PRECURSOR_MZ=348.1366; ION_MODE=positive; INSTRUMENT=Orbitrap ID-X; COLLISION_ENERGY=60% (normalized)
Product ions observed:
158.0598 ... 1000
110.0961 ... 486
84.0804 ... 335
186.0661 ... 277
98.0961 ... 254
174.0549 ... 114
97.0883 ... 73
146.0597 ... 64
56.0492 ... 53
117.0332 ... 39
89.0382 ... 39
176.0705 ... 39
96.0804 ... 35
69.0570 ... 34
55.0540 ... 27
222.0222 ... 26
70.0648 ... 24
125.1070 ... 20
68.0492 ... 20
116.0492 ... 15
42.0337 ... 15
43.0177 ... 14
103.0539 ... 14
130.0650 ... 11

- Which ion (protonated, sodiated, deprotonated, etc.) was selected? [M+H]+
- Formula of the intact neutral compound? C17H21N3O3S
- Annotate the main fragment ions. 158.0598 C10H8NO+, 146.0597 C9H8NO+, 110.0961 C7H12N+, 98.0961 C6H12N+, 97.0883 C6H11N+, 96.0804 C6H10N+, 84.0804 C5H10N+, 56.0492 C3H6N+
- Predicted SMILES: Cc1nc(-c2ccc(S(=O)(=O)N3CC(N4CCCC4)C3)cc2)co1
